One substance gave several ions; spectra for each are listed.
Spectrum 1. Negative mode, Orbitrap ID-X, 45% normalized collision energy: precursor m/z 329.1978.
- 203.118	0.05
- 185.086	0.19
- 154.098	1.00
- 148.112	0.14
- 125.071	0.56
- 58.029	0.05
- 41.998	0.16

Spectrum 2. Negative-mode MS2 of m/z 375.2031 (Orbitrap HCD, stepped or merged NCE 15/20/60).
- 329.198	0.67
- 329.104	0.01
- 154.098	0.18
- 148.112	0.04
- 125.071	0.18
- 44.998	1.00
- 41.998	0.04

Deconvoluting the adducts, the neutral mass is 330.2051 from 329.1978 as [M-H]-; 330.2049 from 375.2031 as [M+HCOO]-.
1. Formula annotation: C18H26N4O2
2. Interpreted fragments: from the [M+HCOO]- precursor, 329.198 C18H25N4O2-, 154.098 C7H12N3O-, 148.112 C10H14N-, 125.071 C6H9N2O-, 41.998 CNO-
3. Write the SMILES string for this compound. CC(C)(C)c1ccc(NC(=O)N2CC(N3CCNC(=O)C3)C2)cc1
